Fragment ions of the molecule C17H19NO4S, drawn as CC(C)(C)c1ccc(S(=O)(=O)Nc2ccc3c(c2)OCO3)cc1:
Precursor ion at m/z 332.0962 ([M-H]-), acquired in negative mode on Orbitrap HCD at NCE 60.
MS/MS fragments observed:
No.|m/e|I|Annotation
1|63.9618|19|O2S-
2|107.0369|9|C6H5NO-
3|108.0450|7|C6H6NO-
4|149.0964|5|
5|197.0632|100|C10H13O2S-
6|240.1380|6|
7|288.0692|19|C15H14NO3S-
8|304.0998|13|C16H18NO3S-
9|316.0643|5|C16H14NO4S-
